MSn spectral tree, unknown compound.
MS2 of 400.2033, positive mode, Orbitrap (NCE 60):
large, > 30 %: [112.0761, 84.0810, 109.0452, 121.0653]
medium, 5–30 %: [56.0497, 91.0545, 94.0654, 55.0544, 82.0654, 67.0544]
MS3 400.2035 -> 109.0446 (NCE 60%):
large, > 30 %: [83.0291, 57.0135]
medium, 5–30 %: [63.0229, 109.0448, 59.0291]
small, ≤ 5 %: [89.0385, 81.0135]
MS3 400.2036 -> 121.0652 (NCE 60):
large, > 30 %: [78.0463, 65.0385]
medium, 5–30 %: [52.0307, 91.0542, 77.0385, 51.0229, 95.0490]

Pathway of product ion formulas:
C22H27FN3O3+ -(C15H21N3O3)-> C7H6F+
C22H27FN3O3+ -(C14H18FN3O2)-> C8H9O+
adduct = [M+H]+
formula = C22H26FN3O3
smiles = COc1cccc(CNC(=O)N2CCC(C(=O)NCc3ccc(F)cc3)CC2)c1
